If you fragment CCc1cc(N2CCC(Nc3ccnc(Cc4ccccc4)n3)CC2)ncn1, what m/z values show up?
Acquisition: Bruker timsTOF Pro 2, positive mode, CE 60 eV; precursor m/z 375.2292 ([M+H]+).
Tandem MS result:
minor (below 5%): 185.109 68.050 [C4H6N+] 186.103 [C11H12N3+] 161.096 [C9H11N3+] 108.081
intermediate (5-30%): 107.061 [C6H7N2+] 190.134 [C11H16N3+] 124.085 [C6H10N3+] 121.063 [C6H7N3+]
dominant (above 30% of base peak): 136.088 [C7H10N3+] 162.102 [C9H12N3+]
Collision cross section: 203.8
